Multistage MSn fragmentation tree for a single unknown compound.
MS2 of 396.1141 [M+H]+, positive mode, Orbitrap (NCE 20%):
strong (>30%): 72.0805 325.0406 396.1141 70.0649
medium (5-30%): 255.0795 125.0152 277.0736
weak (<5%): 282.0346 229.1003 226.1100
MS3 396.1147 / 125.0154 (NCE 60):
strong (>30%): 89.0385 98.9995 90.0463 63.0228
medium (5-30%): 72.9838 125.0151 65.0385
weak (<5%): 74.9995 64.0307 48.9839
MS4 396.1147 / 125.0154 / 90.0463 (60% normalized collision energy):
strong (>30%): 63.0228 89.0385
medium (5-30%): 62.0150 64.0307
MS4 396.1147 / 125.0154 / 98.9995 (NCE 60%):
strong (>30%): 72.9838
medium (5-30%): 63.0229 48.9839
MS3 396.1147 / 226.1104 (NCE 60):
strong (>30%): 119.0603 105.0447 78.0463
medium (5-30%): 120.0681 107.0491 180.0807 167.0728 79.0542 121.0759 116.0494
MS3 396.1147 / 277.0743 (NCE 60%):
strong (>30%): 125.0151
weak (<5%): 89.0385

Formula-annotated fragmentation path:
C18H23ClN3O3S+, minus C11H17N3O3S gives C7H6Cl+, minus Cl gives C7H6+
C18H23ClN3O3S+, minus C11H17N3O3S gives C7H6Cl+, minus C2H2 gives C5H4Cl+
Anyone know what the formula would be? C18H22ClN3O3S
What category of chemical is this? Organic acids and derivatives > Carboxylic acids and derivatives > Carboxylic acid derivatives
Inferred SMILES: Cc1[nH]c(C(=O)NCc2ccccc2Cl)c(C)c1S(=O)(=O)N1CCCC1
Give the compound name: N-[(2-CHLOROPHENYL)METHYL]-3,5-DIMETHYL-4-(PYRROLIDINE-1-SULFONYL)-1H-PYRROLE-2-CARBOXAMIDE
